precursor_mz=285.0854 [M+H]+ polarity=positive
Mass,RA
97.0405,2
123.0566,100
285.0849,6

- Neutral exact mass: 284.0773
- Chemical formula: C13H11F3N2O2
- Predicted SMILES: O=c1cccnn1CCOc1ccc(C(F)(F)F)cc1
- Instrument: Bruker timsTOF Pro 2
- Which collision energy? 20 eV
- CCS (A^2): 160.1
